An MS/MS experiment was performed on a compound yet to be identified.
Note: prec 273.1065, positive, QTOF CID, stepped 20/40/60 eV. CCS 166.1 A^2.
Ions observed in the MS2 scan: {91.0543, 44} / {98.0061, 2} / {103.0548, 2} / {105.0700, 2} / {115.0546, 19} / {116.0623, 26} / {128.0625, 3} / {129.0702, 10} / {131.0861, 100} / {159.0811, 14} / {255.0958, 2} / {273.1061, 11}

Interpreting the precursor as [M+H]+ gives M = 273.1065 - 1.0073, i.e. 272.0992 Da.
Of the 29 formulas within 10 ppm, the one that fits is C15H16N2OS (+3.3 ppm, RDBE 9).
Fragments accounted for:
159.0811 C11H11O+, loss of C4H6N2S
131.0861 C10H11+, loss of C5H6N2OS
129.0702 C10H9+, loss of C5H8N2OS
116.0623 C9H8+, loss of C6H9N2OS
115.0546 C9H7+, loss of C6H10N2OS
91.0543 C7H7+, loss of C8H10N2OS
Answer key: 1-(3-methylphenyl)-N-[(1,3-thiazol-2-yl)methyl]cyclopropane-1-carboxamide (C15H16N2OS); SMILES Cc1cccc(C2(C(=O)NCc3nccs3)CC2)c1
